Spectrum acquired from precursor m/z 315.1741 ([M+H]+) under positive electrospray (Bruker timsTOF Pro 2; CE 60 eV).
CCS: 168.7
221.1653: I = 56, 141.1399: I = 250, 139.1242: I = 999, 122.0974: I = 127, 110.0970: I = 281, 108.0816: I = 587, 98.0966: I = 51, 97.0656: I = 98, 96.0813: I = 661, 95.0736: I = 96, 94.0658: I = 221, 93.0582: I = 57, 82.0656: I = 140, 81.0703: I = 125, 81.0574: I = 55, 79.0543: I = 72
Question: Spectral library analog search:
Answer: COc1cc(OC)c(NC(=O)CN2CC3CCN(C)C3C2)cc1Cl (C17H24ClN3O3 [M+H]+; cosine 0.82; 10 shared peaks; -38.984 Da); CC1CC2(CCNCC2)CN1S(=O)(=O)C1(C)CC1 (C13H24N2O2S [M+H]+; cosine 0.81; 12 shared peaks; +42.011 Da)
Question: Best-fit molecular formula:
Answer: C15H26N2O3S
Question: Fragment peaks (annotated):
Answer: 139.1242 C8H15N2+, 108.0816 C7H10N+, 96.0813 C6H10N+
Question: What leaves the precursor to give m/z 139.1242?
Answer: C7H12O3S
Question: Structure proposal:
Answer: CN1CC2CN(C(=O)CC3(CS(C)(=O)=O)CC3)CC2(C)C1
